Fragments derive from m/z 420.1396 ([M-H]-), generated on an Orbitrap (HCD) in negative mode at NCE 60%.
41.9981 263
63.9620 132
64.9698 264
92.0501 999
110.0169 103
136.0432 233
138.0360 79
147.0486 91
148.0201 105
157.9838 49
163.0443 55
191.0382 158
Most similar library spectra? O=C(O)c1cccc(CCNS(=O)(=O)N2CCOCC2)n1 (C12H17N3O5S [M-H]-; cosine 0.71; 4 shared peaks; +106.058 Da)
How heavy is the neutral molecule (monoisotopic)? 421.1472
Formula: C20H24FN3O4S
Neutral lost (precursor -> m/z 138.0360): C13H18N2O3S
Output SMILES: CCN(CC)S(=O)(=O)c1cc(C(=O)NC(C)C(=O)Nc2ccccc2)ccc1F
